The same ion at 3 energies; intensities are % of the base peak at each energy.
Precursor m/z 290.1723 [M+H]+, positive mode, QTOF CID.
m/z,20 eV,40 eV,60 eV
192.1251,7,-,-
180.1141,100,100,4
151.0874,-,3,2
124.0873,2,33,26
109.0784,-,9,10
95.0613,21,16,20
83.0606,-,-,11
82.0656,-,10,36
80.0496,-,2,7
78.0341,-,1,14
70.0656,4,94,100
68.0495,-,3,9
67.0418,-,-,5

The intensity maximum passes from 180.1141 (C9H14N3O+) at low energy to 70.0656 (C4H8N+) at high energy.
FRAGMENTS	180.1141 C9H14N3O+, 124.0873 C6H10N3+, 95.0613 C5H7N2+, 83.0606 C4H7N2+, 82.0656 C5H8N+, 70.0656 C4H8N+
FORMULA	C13H19N7O
NAME	1-cyclopropyl-5-{[2-(5-ethyl-1,2,4-oxadiazol-3-yl)pyrrolidin-1-yl]methyl}-1H-1,2,3,4-tetrazole
SMILES	CCc1nc(C2CCCN2Cc2nnnn2C2CC2)no1
